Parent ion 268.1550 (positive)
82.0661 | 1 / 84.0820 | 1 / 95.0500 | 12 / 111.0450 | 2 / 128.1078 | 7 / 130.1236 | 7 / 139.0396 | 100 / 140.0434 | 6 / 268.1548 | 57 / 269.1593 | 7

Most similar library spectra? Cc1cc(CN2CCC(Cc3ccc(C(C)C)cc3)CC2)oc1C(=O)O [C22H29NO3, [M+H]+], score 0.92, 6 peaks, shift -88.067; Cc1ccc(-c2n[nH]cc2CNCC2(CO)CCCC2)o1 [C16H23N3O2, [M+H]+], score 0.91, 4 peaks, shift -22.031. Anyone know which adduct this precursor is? [M+H]+. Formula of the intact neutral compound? C14H21NO4. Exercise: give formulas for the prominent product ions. 139.0396 C7H7O3+, 130.1236 C7H16NO+, 95.0500 C6H7O+. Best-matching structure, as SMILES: CCOCC1CCN(Cc2cc(C)c(C(=O)O)o2)C1. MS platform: Bruker timsTOF Pro 2. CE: 20 eV. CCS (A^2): 167.1.
